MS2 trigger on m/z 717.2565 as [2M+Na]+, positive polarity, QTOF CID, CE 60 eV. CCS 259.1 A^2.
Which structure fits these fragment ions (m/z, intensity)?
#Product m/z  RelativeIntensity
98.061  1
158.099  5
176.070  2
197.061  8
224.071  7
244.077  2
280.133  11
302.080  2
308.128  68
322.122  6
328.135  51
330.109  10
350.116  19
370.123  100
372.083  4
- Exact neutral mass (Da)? 347.1333
- What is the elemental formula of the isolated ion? C38H38F4N2NaO6+
- Major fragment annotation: 322.122 C18H18FNNaO2+; 308.128 C19H18NO3+; 280.133 C18H18NO2+; 224.071 C14H10NO2+
- Deduce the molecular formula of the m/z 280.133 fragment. C18H18NO2+
- What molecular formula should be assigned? C19H19F2NO3
- Index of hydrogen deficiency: 10
- Which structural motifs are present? amide; benzene ring; morpholine
- Predicted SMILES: O=C(c1cc2ccccc2cc1OC(F)F)N1CCOC2(CCC2)C1
